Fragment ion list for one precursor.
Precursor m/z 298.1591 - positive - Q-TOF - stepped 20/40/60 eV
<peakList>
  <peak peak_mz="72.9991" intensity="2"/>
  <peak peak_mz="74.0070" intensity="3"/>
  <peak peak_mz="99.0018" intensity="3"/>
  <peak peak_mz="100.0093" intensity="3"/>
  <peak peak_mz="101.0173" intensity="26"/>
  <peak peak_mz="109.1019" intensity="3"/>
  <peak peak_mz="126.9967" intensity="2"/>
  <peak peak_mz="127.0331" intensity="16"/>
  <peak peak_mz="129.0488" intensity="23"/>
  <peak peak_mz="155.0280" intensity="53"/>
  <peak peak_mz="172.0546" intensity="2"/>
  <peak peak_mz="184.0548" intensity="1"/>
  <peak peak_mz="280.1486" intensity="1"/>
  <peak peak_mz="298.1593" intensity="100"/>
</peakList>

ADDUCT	[M+H]+
NEUTRAL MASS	297.1511
PRECURSOR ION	C14H24N3O2S+
FRAGMENTS	155.0280 C6H7N2OS+, 129.0488 C5H9N2S+, 127.0331 C5H7N2S+, 101.0173 C3H5N2S+, 99.0018 C3H3N2S+
FORMULA	C14H23N3O2S
RDBE	5
GROUPS	amide, aniline nitrogen, thiazole
SMILES	CCNc1ncc(C(=O)NCC2CCCC(C)(C)O2)s1
